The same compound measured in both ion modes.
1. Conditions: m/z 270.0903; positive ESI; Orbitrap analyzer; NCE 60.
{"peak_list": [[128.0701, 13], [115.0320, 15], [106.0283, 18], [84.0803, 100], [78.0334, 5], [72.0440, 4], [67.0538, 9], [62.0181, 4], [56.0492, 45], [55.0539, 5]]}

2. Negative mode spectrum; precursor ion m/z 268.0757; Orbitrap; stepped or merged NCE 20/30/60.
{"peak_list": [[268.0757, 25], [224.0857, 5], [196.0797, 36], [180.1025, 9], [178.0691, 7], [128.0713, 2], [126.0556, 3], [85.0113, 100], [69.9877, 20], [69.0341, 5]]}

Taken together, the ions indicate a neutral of 269.0830 from 270.0903 as [M+H]+; 269.0830 from 268.0757 as [M-H]-.
formula	C11H15N3O3S
fragments	from the [M-H]- precursor, 224.0857 C10H14N3OS-; 126.0556 C6H8NO2-; 69.0341 C4H5O-
smiles	CCc1nnsc1C(=O)N1CCCC(C(=O)O)C1
